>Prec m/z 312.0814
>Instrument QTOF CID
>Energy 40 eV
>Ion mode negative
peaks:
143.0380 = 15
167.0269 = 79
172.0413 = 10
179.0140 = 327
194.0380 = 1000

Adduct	[M-H]-
Formula	C15H17ClFNO3
Smiles	CC(C)(C(=O)NC1CC(C(=O)O)C1)c1ccc(Cl)cc1F
